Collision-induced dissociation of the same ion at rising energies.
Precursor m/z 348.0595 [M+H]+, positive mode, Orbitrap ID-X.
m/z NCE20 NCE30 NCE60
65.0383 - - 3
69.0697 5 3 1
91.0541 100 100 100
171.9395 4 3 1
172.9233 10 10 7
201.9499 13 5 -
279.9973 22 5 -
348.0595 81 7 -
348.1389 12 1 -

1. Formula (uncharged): C17H18BrNO2
2. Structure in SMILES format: O=C(c1ccc(Br)o1)N(Cc1ccccc1)CC1CCC1
